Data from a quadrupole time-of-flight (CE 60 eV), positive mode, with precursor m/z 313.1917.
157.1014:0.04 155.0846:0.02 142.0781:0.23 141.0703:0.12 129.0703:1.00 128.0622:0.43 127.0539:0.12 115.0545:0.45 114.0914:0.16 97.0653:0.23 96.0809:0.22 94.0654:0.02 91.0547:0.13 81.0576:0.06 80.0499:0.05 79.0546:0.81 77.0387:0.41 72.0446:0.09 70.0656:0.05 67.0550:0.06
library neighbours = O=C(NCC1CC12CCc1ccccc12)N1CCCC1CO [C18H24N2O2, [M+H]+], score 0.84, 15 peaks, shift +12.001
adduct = [M+H]+
neutral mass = 312.1838
formula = C19H24N2O2
precursor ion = C19H25N2O2+
fragments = 129.0703 C10H9+; 128.0622 C10H8+; 115.0545 C9H7+; 79.0546 C6H7+; 77.0387 C6H5+
diagnostic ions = 91.0547 = benzyl/tropylium, 77.0387 = phenyl
smiles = C1CC2(CC2CNC(=O)NC2CC3CCC2O3)c2ccccc21
